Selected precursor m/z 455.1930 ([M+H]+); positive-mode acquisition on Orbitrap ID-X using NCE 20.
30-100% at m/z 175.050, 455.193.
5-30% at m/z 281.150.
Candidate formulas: C17H31ClF4N2O5 (-0.1 ppm), C24H22N8O2 (-1.9 ppm), C18H27ClF4N6O (-3.0 ppm), C14H33Cl2FN6O5 (-3.6 ppm), C17H28F2N4O8 (-4.0 ppm); 119 CHNOPSFCl formulas within 5 ppm. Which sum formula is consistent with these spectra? C24H22N8O2. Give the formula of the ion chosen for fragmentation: C24H23N8O2+. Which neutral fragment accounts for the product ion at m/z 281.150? C9H6N2O2. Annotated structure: Cn1c(=O)[nH]c2ccc(C(=O)NCCC3CN(c4ncnc5[nH]ncc45)c4ccccc43)cc21.
